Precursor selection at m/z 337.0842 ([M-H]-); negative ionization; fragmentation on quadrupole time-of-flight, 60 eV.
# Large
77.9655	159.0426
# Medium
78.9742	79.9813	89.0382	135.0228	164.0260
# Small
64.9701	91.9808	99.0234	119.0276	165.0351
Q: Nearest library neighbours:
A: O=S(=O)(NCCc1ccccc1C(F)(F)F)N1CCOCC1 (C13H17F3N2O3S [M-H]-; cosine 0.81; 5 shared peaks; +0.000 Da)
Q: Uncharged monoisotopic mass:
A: 338.0912
Q: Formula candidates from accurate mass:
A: C13H17F3N2O3S (+0.8 ppm), C12H16F2N2O7 (-3.2 ppm), C14H10F4N6 (+3.5 ppm), C12H23N2O3PS2 (+8.0 ppm); 94 CHNOPSFCl formulas within 10 ppm
Q: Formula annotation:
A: C13H17F3N2O3S
Q: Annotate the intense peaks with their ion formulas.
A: 159.0426 C8H6F3-, 78.9742 HNO2S-, 77.9655 NO2S-
Q: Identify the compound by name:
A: N-{2-[4-(trifluoromethyl)phenyl]ethyl}morpholine-4-sulfonamide
Q: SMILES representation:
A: FC(F)(F)c1ccc(CCNS(=O)(=O)N2CCOCC2)cc1
